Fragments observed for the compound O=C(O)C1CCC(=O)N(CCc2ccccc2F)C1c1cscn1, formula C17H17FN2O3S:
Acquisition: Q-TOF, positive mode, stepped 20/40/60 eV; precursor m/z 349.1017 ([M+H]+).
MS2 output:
strong (> 30 %): [103.055 [C8H7+]	123.061 [C8H8F+]	192.012	331.091 [C17H16FN2O2S+]	349.102 [C17H18FN2O3S+]]
medium (5–30 %): [77.039 [C6H5+]	109.011 [C6H5S+]	124.022 [C6H6NS+]	136.022	138.001 [C6H4NOS+]	138.038 [C7H8NS+]	164.017	166.033	182.028	210.023 [C9H8NO3S+]	235.070 [C12H12FN2S+]]
